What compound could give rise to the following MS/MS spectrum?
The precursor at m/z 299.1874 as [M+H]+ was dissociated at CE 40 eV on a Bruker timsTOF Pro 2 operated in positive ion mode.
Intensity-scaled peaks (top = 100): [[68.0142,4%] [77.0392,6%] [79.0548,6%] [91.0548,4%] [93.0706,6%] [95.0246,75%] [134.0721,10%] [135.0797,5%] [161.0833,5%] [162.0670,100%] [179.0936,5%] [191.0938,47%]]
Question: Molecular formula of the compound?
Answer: C17H22N4O
Question: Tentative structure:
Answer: Nc1nc(C2CC2)ncc1C(=O)N1CC2(CCC2)C1C1CC1
